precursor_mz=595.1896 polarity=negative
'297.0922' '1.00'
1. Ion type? [2M-H]-
2. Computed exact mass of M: 298.0987
3. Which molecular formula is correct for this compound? C13H18N2O4S
4. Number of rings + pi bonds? 6
5. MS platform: Bruker timsTOF Pro 2
6. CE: 20 eV
7. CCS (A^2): 226.6
